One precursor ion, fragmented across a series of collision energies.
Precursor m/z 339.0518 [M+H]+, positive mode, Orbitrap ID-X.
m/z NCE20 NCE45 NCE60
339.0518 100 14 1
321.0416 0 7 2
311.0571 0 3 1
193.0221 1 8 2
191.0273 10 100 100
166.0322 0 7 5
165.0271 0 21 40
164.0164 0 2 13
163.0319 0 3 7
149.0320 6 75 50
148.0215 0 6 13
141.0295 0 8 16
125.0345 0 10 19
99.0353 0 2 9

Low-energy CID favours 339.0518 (C14H10F3N4OS+), whereas high-energy CID favours 191.0273 (C9H7N2OS+).
Question: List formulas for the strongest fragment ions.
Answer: 191.0273 C9H7N2OS+, 149.0320 C5H4F3N2+, 148.0215 C8H6NS+
Question: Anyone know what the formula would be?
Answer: C14H9F3N4OS
Question: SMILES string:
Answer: Cc1cccc2sc(NC(=O)c3nccc(C(F)(F)F)n3)nc12
